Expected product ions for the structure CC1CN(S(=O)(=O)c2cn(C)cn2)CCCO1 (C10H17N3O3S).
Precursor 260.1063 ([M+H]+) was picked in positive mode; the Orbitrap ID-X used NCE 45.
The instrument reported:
DOMINANT [over 30%]	70.065, 82.052, 83.060, 145.006, 174.033, 260.106
INTERMEDIATE [5 to 30%]	42.034, 81.045, 86.060, 98.096, 147.022, 202.065
